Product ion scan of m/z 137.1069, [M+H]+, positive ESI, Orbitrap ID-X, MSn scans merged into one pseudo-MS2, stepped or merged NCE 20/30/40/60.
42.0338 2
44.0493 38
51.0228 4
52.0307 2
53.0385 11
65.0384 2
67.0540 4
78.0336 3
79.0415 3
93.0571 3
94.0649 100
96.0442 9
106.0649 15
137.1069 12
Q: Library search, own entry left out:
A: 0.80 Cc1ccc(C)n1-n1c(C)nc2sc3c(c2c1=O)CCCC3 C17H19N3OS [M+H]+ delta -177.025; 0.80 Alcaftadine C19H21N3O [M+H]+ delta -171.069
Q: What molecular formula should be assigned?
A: C8H12N2
Q: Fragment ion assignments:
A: 106.0649 C7H8N+; 94.0649 C6H8N+; 79.0415 C5H5N+; 78.0336 C5H4N+; 44.0493 C2H6N+
Q: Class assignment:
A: Organic nitrogen compounds > Organonitrogen compounds > Amines
Q: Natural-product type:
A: Alkaloids; Nicotinic acid alkaloids
Q: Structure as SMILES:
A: CNCCc1ccccn1
Q: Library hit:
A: betahistine
